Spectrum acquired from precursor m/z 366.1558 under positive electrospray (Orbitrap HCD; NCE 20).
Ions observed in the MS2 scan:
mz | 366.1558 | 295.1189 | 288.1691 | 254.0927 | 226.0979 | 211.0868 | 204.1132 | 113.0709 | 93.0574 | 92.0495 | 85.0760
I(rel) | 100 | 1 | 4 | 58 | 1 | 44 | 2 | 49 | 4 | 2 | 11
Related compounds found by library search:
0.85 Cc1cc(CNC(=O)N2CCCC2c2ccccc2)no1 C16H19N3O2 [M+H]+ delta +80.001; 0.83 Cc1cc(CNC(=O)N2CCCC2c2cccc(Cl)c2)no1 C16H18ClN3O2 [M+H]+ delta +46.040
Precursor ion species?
[M+H]+
Candidate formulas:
C13H26F3NO5S (+0.4 ppm), C19H19N5O3 (-0.7 ppm), C15H23F3N3O2P (+1.4 ppm), C14H20ClN9O (+1.6 ppm), C14H22F3N5OS (-3.3 ppm); 33 CHNOPSFCl formulas within 5 ppm
Which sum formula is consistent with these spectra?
C19H19N5O3
Identify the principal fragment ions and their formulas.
254.0927 C14H12N3O2+, 113.0709 C5H9N2O+, 93.0574 C6H7N+, 85.0760 C4H9N2+
Any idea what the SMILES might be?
CN1CC(c2nc(-c3cccc(OCc4cccnc4)c3)no2)NCC1=O
